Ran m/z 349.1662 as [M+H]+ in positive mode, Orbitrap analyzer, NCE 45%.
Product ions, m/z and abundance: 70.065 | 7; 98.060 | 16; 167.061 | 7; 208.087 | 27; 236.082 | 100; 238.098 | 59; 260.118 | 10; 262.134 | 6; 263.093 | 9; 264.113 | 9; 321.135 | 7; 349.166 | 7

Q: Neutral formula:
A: C20H20N4O2
Q: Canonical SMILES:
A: Cc1nn(-c2ccccc2)c2ncc(C(=O)N3CCOCC34CC4)cc12
